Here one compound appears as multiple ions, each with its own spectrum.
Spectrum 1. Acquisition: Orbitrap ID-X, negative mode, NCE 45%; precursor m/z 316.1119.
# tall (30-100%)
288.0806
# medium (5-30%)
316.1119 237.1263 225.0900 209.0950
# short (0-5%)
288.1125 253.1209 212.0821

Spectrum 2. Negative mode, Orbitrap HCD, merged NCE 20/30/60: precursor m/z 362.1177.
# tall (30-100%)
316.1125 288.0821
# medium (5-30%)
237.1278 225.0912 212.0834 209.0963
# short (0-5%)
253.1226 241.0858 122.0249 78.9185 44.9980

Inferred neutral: 317.1192 from 316.1119 as [M-H]-; 317.1195 from 362.1177 as [M+HCOO]-
{"formula": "C16H19N3O2S", "fragments": "from the [M-H]- precursor, 288.0806 C14H14N3O2S-, 237.1263 C15H15N3-, 209.0950 C13H11N3-", "smiles": "Cc1nc(Nc2ccc(S(C)(=O)=O)cc2)cc(C2CCC2)n1"}
